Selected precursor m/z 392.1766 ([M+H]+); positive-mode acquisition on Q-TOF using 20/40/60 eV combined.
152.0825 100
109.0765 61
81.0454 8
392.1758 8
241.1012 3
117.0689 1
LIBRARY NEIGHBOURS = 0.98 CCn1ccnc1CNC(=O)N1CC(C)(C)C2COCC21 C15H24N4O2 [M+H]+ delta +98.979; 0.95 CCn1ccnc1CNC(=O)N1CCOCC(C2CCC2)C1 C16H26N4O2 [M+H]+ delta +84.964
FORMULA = C18H25N5O3S
FRAGMENTS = 152.0825 C7H10N3O+; 109.0765 C6H9N2+; 81.0454 C4H5N2+
SMILES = CCn1ccnc1CNC(=O)N1CCc2c(cccc2S(=O)(=O)N(C)C)C1
NAME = 5-(dimethylsulfamoyl)-N-[(1-ethyl-1H-imidazol-2-yl)methyl]-1,2,3,4-tetrahydroisoquinoline-2-carboxamide
